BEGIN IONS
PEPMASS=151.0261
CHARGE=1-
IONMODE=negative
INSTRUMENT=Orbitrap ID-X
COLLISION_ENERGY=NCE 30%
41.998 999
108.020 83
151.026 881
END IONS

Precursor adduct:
[M-H]-
Based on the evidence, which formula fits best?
C5H4N4O2
Exercise: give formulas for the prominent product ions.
41.998 CNO-
Which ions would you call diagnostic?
41.998 = cyanate
NP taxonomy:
Alkaloids > Pseudoalkaloids
State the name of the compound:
Oxypurinol
Translate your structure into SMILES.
O=c1nc2[nH][nH]cc-2c(=O)[nH]1
Reported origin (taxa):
Halocynthia roretzi, Aplidium pliciferum
